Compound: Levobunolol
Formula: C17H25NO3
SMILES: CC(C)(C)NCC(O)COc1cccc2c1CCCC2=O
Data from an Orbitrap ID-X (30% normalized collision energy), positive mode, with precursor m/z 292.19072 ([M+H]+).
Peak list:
"56.04926","16"
"57.06965","16"
"74.05971","28"
"145.06448","5"
"173.09589","3"
"175.07520","5"
"183.08029","3"
"189.09074","23"
"201.09076","54"
"219.10149","3"
"236.12779","100"
"292.19046","4"
